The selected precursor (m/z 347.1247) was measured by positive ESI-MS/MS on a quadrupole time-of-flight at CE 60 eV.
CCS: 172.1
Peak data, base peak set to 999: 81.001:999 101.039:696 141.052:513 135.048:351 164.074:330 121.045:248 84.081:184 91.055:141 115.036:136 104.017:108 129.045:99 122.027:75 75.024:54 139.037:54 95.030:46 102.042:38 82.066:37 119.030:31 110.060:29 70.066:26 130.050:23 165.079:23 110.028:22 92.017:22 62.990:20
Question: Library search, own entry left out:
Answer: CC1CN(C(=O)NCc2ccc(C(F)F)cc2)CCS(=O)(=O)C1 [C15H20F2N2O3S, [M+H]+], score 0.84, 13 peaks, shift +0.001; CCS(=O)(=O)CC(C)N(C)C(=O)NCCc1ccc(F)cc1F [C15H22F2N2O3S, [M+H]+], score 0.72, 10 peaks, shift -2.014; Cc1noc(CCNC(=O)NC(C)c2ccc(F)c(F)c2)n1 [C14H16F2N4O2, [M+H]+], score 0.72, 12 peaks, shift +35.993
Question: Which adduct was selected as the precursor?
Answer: [M+H]+
Question: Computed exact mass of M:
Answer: 346.1163
Question: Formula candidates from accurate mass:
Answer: C15H20F2N2O3S (+3.3 ppm), C11H19FN8S2 (+4.7 ppm), C8H21ClFN8O2P (-6.8 ppm), C12H22ClF3N4S (-9.1 ppm); 87 CHNOPSFCl formulas within 10 ppm
Question: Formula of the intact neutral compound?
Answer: C15H20F2N2O3S
Question: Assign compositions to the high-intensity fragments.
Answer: 164.074 C6H14NO2S+, 141.052 C8H7F2+, 135.048 C5H11O2S+, 101.039 C8H5+, 81.001 CH5O2S+
Question: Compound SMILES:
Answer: CC1CN(C(=O)NC(C)c2cccc(F)c2F)CCS(=O)(=O)C1
